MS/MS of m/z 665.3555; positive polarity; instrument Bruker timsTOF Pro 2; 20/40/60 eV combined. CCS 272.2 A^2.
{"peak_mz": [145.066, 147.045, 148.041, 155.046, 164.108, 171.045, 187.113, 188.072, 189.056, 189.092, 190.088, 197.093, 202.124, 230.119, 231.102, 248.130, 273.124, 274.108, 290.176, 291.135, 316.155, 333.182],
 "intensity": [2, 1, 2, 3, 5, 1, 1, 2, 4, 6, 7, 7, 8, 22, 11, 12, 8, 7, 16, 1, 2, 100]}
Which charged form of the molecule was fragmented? [2M+H]+
Formula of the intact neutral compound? C18H24N2O4
Formula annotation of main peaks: 333.182 C18H25N2O4+; 290.176 C17H24NO3+; 273.124 C15H17N2O3+; 248.130 C14H18NO3+; 231.102 C14H15O3+; 230.119 C14H16NO2+; 202.124 C13H16NO+; 190.088 C11H12NO2+
Annotated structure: C1(C(=O)OC(C)C)=C(C)NC(=O)NC1c1ccc(OCCC)cc1
